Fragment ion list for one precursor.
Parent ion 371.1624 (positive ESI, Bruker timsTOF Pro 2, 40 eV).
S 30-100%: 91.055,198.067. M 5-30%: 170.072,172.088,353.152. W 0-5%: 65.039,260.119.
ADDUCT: [M+H]+
FORMULA: C21H18N6O
GROUPS: amide; aniline nitrogen; benzene ring; pyrazole; pyrimidine
SMILES: O=C(Nc1ccn(Cc2ccccc2)n1)c1ccc(Nc2ncccn2)cc1
